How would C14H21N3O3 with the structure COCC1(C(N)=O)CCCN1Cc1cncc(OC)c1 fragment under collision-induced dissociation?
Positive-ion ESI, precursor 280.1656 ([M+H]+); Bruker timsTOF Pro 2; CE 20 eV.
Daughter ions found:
114.092 | 2% <C6H12NO+>; 122.061 | 15% <C7H8NO+>; 124.077 | 53% <C7H10NO+>; 157.098 | 5% <C7H13N2O2+>; 203.118 | 2% <C12H15N2O+>; 235.145 | 100% <C13H19N2O2+>; 248.140 | 10% <C13H18N3O2+>; 280.166 | 33% <C14H22N3O3+>
